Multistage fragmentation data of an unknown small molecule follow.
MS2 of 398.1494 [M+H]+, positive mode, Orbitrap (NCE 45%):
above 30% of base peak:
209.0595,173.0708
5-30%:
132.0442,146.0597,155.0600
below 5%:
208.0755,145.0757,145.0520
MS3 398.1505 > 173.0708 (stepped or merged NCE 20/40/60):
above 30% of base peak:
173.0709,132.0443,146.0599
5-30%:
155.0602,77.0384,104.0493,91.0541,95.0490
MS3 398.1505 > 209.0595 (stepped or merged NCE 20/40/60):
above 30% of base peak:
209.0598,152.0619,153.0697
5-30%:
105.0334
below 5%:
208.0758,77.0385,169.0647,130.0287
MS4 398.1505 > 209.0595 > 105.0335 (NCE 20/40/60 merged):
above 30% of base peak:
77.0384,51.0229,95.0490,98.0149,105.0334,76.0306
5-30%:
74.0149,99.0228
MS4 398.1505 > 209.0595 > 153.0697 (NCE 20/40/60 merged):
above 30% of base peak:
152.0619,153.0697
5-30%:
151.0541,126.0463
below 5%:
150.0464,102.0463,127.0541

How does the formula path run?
C24H20N3O3+ -(C14H11NO2)-> C10H9N2O+
C24H20N3O3+ -(C10H11N3O)-> C14H9O2+ -(C7H4O)-> C7H5O+
C24H20N3O3+ -(C10H11N3O)-> C14H9O2+ -(C2O2)-> C12H9+
Molecular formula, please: C24H19N3O3
Proposed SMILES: c12ccccc1c(=O)n(C)nc2CNC(=O)c1ccccc1C(=O)c1ccccc1
